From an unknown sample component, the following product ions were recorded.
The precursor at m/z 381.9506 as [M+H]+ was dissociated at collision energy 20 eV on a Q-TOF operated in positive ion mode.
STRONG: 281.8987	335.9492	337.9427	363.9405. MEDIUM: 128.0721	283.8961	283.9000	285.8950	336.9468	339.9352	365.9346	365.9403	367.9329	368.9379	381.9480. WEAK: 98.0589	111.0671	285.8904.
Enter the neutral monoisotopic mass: 380.9437
Composition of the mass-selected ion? C12H14BrClNO4S+
Fragment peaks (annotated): 368.9379 C11H13BrClNO4S+, 367.9329 C11H12BrClNO4S+, 363.9405 C12H12BrClNO3S+, 339.9352 C10H12BrClNO3S+, 281.8987 C7H6BrClNO2S+
The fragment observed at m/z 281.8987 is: C7H6BrClNO2S+
Neutral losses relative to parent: H2O (water) to 363.9405
Identify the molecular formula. C12H13BrClNO4S
How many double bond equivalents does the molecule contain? 6
Substructures: carboxylic acid; sulfonamide; benzene ring; piperidine; aryl chloride; aryl bromide
What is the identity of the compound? 1-(2-bromo-3-chlorobenzenesulfonyl)piperidine-4-carboxylic acid
What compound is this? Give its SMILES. O=C(O)C1CCN(S(=O)(=O)c2cccc(Cl)c2Br)CC1
